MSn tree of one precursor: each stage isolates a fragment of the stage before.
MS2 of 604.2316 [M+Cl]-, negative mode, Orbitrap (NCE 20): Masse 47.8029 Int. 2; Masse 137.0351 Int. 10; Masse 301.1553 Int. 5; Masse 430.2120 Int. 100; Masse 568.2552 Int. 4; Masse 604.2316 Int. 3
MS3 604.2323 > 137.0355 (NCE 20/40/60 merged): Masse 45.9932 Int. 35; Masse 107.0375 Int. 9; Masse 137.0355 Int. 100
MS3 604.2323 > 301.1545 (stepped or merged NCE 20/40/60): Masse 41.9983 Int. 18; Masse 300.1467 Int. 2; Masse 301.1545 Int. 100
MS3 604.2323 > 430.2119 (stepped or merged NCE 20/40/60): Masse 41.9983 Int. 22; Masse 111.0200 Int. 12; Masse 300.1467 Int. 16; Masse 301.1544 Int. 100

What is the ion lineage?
C32H35ClN5O5- -(C26H30ClN3O3)-> C6H5N2O2-
Question: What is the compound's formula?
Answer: C32H35N5O5
Question: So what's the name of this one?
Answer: ML-18
Question: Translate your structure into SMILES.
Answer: COc1ccc(C2(CNC(=O)C(Cc3c[nH]c4ccccc34)NC(=O)Nc3ccc([N+](=O)[O-])cc3)CCCCC2)cc1
